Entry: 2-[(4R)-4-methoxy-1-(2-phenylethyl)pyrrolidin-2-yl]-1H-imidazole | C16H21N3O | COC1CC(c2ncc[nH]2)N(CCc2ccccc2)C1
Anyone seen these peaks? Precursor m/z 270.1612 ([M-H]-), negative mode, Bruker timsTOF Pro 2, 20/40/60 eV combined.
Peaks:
92.025/12 (C4H2N3-)
94.042/3 (C4H4N3-)
107.061/18 (C6H7N2-)
132.057/11 (C7H6N3-)
134.072/39 (C7H8N3-)
166.099/100 (C8H12N3O-)
270.161/90 (C16H20N3O-)
Collision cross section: 167.2
